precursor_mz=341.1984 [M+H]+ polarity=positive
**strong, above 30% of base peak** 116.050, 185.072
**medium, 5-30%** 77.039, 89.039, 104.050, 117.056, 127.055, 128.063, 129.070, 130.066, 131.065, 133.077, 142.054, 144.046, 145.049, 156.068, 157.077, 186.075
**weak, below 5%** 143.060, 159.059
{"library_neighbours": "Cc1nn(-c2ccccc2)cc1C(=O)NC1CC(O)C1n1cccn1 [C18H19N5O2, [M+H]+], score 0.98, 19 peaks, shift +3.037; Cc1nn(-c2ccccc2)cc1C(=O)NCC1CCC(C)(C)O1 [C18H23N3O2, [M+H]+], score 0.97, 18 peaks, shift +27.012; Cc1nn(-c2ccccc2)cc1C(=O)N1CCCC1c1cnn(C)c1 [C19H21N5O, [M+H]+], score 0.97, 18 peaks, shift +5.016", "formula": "C19H24N4O2", "rdbe": "10", "groups": "amide; benzene ring; piperidine; pyrazole", "smiles": "CC(=O)NCC1CCN(C(=O)c2cn(-c3ccccc3)nc2C)CC1", "instrument": "Bruker timsTOF Pro 2", "collision_energy": "60 eV", "ccs": "185.9"}
